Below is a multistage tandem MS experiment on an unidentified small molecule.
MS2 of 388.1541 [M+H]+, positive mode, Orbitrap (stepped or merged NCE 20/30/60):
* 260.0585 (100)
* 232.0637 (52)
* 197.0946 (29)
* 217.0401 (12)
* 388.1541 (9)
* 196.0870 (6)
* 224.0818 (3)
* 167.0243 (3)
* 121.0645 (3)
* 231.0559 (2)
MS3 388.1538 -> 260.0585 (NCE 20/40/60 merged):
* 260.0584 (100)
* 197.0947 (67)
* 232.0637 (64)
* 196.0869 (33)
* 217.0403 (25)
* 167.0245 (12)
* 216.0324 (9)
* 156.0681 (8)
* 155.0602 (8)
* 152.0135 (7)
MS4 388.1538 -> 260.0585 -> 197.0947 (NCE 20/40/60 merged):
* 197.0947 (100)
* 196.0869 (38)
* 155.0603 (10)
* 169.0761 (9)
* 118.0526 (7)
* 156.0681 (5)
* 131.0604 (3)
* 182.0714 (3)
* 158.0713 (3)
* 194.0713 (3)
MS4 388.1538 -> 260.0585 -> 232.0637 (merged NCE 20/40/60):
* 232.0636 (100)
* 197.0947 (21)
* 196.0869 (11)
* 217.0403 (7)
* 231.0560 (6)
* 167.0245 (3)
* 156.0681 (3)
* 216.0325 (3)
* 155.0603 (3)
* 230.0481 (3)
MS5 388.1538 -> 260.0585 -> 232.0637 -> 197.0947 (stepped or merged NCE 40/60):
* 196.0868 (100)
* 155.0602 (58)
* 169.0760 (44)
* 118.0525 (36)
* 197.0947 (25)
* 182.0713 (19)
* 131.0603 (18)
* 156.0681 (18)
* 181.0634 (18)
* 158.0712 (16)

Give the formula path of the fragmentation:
C19H23ClN5O2+ -(C6H12N2O)-> C13H11ClN3O+ -(CClO)-> C12H11N3+
C19H23ClN5O2+ -(C6H12N2O)-> C13H11ClN3O+ -(CO)-> C12H11ClN3+ -(Cl)-> C12H11N3+
Give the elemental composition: C19H22ClN5O2. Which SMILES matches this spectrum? Cc1cc(C)nc(Nc2ccc(Cl)c(C(=O)N(C)C3CCN(C)C3=O)c2)n1.
